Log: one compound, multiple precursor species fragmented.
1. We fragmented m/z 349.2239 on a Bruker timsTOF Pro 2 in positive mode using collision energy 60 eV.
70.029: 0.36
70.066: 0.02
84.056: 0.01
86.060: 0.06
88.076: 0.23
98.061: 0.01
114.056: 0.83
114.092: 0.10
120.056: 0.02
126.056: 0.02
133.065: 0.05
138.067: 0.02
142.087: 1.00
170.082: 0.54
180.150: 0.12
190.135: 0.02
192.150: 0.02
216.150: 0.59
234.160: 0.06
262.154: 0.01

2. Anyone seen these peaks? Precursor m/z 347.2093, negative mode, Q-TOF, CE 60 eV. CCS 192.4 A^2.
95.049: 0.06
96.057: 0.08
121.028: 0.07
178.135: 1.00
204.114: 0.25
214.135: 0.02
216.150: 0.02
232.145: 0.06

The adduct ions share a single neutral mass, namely 348.2166 from 349.2239 as [M+H]+; 348.2166 from 347.2093 as [M-H]-.
FORMULA	C18H28N4O3
FRAGMENTS	from the [M-H]- precursor, 204.114 C11H14N3O-, 178.135 C10H16N3-, 121.028 C7H5O2-, 96.057 C4H6N3-, 95.049 C6H7O-
NAME	N-[3-(cyclohexylmethyl)-1H-pyrazol-5-yl]-4-(morpholin-4-yl)-4-oxobutanamide
SMILES	O=C(CCC(=O)N1CCOCC1)Nc1cc(CC2CCCCC2)n[nH]1
